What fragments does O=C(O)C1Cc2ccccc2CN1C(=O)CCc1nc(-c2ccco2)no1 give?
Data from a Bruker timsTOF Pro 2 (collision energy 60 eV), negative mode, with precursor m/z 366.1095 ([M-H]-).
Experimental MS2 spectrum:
72.0088	282	C2H2NO2-
77.0379	68	C6H5-
92.0137	183
93.0214	104
94.0289	289	C5H4NO-
96.0084	51	C4H2NO2-
98.0240	391	C4H4NO2-
103.0547	302	C8H7-
105.0700	890	C8H9-
107.0221	102
115.0550	52	C9H7-
116.0494	92	C8H6N-
128.0497	96	C9H6N-
130.0652	806	C9H8N-
143.0496	93	C10H7O-
145.0656	57	C10H9O-
148.0276	191	C7H4N2O2-
155.0631	35
161.0340	53	C8H5N2O2-
176.0712	999	C10H10NO2-
